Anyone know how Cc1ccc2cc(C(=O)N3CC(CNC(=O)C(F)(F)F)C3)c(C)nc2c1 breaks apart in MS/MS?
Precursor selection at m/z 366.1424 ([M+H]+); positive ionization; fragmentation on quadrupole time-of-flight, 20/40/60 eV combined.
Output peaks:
strong (>30%): 156.0814 184.0764 366.1430
medium (5-30%): 128.0626 129.0704 141.0579 213.1029
weak (<5%): 241.1341
